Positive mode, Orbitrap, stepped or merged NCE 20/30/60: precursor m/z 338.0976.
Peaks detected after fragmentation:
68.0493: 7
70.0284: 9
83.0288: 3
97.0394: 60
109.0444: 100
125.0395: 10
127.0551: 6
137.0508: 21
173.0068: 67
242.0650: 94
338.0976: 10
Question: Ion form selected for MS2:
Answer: [M+H]+
Question: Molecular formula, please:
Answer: C15H16FN3O3S
Question: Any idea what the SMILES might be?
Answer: Cc1cc(F)ccc1S(=O)(=O)N1CCC(Oc2ccncn2)C1
